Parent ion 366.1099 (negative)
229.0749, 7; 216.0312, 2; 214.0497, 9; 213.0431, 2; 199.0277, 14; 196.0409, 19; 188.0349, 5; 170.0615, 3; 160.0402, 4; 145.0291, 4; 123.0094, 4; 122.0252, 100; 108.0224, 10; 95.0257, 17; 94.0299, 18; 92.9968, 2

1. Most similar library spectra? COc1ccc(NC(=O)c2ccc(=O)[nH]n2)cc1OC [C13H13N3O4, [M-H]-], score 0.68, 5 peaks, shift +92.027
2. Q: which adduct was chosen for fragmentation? [M-H]-
3. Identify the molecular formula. C19H17N3O5
4. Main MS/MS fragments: 95.0257 C4H3N2O-
5. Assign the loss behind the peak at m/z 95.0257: C15H13NO4
6. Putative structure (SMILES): c1(NC(=O)c2ccc(=O)[nH]n2)ccc(OC)c(Oc2ccc(OC)cc2)c1
7. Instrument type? Bruker timsTOF Pro 2
8. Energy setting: 60 eV
9. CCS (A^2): 201.1
